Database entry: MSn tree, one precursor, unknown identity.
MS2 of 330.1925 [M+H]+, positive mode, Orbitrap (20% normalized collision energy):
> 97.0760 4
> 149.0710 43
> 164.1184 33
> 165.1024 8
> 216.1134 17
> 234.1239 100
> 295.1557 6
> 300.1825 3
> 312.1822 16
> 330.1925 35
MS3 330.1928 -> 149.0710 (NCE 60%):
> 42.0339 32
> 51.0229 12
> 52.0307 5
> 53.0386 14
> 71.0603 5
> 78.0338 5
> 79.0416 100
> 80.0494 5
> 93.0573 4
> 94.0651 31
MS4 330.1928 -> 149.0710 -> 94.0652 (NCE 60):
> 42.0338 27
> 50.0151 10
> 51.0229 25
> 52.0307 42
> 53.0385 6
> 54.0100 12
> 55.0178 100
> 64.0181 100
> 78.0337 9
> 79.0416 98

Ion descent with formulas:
C17H24N5O2+ -(C9H15N3O)-> C8H9N2O+ -(C2HNO)-> C6H8N+
formula: C17H23N5O2
smiles: Cc1c(C2OCCC2NC(=O)c2ccnc(N(C)C)c2)cnn1C
